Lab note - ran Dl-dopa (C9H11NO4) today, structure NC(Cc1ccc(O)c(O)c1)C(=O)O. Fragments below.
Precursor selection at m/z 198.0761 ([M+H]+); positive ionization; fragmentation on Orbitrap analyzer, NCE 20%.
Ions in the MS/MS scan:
above 30% of base peak | 139.0390 152.0706 [C8H10NO2+] 181.0497 [C9H9O4+]
5-30% | 135.0441 [C8H7O2+] 163.0391 [C9H7O3+] 198.0762 [C9H12NO4+]
